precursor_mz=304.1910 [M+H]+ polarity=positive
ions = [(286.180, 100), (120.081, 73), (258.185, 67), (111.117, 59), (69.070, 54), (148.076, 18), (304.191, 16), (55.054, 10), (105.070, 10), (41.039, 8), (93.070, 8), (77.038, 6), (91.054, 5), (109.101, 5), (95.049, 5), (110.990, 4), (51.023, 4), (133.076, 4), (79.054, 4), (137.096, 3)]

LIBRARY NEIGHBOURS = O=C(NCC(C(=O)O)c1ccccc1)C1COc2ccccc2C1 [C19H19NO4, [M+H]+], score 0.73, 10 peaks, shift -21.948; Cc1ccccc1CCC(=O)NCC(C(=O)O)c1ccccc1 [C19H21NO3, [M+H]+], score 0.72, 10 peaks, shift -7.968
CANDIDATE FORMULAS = C18H25NO3 (+0.9 ppm), C16H27F2NS (+1.6 ppm), C8H23F2N7O3 (+2.2 ppm), C13H26ClN5O (+3.7 ppm), C12H26N5O2P (+4.3 ppm); 7 CHNOPSFCl formulas within 5 ppm
FORMULA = C18H25NO3
FRAGMENTS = 286.180 C18H24NO2+; 258.185 C17H24NO+; 120.081 C8H10N+; 111.117 C8H15+; 69.070 C5H9+
DIAGNOSTIC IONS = 77.038 = phenyl
SMILES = Cc1ccc(NC(=O)C2CCC(C)(C(=O)O)C2(C)C)cc1C
INSTRUMENT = Orbitrap ID-X, MSn scans merged into one pseudo-MS2
COLLISION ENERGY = merged NCE 20/30/40/60
